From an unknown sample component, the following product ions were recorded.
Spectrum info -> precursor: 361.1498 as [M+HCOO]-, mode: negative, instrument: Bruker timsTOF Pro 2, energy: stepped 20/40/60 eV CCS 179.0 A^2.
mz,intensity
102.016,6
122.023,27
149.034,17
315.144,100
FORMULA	C14H19F3N4O
GROUPS	amide, primary amine, pyrazole, trifluoromethyl
SMILES	FC(F)(F)c1cnn(C)c1CNC(=O)C1CC2CC(N)C2C1
